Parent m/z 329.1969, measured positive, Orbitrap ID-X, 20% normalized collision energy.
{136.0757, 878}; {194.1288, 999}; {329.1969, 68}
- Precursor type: [M+H]+
- Formulas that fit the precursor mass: C18H24N4O2 (-0.9 ppm), C11H24N10S (-3.0 ppm), C17H28O6 (+3.2 ppm), C13H27F3N4S (-3.7 ppm), C12H30Cl2N6 (-3.9 ppm); 16 CHNOPSFCl formulas within 5 ppm
- From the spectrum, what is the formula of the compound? C18H24N4O2
- Which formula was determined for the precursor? C18H25N4O2+
- Give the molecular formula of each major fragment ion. 194.1288 C10H16N3O+; 136.0757 C8H10NO+
- Moieties: amide, methoxy, pyridine, piperazine
- Annotated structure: c1c(OC)ccnc1N1CCN(C(=O)c2cc[nH]c2C(C)C)CC1
